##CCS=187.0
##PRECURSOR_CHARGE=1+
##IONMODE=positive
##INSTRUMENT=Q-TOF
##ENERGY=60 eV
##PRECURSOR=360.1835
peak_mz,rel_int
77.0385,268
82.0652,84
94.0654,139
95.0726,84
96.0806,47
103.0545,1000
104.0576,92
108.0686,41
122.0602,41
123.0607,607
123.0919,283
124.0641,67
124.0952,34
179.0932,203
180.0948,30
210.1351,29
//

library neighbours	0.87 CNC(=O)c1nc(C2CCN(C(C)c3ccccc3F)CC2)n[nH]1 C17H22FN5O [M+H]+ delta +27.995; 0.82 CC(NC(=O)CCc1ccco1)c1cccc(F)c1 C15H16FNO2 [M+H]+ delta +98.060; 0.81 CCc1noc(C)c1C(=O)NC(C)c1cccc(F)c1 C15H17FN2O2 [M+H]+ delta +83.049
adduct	[M+H]+
formula	C18H22FN5O2
fragments	179.0932 C8H11N4O+, 123.0607 C8H8F+, 103.0545 C8H7+, 94.0654 C6H8N+, 77.0385 C6H5+
smiles	CNC(=O)c1nc(C2CCN(C(=O)C(C)c3ccccc3F)CC2)n[nH]1
name	3-{1-[2-(2-fluorophenyl)propanoyl]piperidin-4-yl}-N-methyl-1H-1,2,4-triazole-5-carboxamide
